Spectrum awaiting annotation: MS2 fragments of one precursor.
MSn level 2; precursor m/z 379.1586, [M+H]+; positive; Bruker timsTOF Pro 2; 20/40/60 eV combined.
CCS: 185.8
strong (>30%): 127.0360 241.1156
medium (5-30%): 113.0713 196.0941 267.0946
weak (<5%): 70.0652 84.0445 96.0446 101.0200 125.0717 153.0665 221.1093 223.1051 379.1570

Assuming [M+H]+, what neutral mass results? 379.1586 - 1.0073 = 378.1513 Da.
10 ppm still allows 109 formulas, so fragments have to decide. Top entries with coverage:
C13H18N10O4 +0.2 ppm, 100%
C15H21F3N4O4 -0.4 ppm, 100%
C18H20F2N4O3 +2.6 ppm, 100%
C12H22N6O8 +3.7 ppm, 100%
Fragments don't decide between C18H20F2N4O3 and C13H18N10O4 here. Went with C18H20F2N4O3 (+2.6 ppm, RDBE 10).
So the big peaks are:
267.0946 C13H13F2N2O2+, loss of C5H8N2O
241.1156 C12H15F2N2O+, loss of C6H6N2O2
223.1051 C12H13F2N2+, loss of C6H8N2O3
196.0941 C11H12F2N+, loss of C7H9N3O3
127.0360 C7H5F2+, loss of C11H16N4O3
113.0713 C5H9N2O+, loss of C13H12F2N2O2
70.0652 C4H8N+, loss of C14H13F2N3O3
Explained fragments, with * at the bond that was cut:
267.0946 *C(=O)NC1CCCN(Cc2ccc(F)cc2F)C1=O
241.1156 *NC1CCCN(Cc2ccc(F)cc2F)C1=O
127.0360 *Cc1ccc(F)cc1F
113.0713 *NCc1cc(C)on1
So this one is 1-{1-[(2,4-difluorophenyl)methyl]-2-oxopiperidin-3-yl}-3-[(5-methyl-1,2-oxazol-3-yl)methyl]urea, C18H20F2N4O3, with SMILES Cc1cc(CNC(=O)NC2CCCN(Cc3ccc(F)cc3F)C2=O)no1.
